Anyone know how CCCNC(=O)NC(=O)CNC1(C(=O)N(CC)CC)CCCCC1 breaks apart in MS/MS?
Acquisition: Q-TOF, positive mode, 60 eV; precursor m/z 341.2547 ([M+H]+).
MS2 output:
79.055 10 C6H7+
81.070 38 C6H9+
110.097 100 C7H12N+
155.118 3 C8H15N2O+
181.098 7 C9H13N2O2+
